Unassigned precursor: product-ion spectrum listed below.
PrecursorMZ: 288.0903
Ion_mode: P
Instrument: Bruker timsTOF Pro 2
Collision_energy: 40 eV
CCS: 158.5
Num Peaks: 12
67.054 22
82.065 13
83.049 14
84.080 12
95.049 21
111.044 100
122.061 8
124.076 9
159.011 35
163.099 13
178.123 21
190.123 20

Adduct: [M+H]+
Formula: C12H17NO5S
Smiles: Cc1cc(S(=O)(=O)N2CC(C)C(C(=O)O)C2)c(C)o1
